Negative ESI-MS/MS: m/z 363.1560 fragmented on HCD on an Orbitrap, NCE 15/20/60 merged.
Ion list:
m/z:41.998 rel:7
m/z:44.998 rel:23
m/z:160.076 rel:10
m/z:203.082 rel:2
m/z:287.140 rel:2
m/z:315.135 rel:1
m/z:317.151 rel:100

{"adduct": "[M+HCOO]-", "formula": "C17H22N2O4", "smiles": "O=C(NC1(CO)CCOCC1)c1cccc(N2CCCC2=O)c1"}
